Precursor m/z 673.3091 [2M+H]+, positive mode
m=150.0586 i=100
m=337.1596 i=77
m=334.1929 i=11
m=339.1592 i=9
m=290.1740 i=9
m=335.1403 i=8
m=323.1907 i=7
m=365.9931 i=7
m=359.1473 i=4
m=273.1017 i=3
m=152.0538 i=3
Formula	C17H24N2O3S
Smiles	CC1(CNC(=O)N2CCC(S(C)(=O)=O)C2)Cc2ccccc2C1
Instrument	Bruker timsTOF Pro 2
Collision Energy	stepped 20/40/60 eV
Ccs	240.4
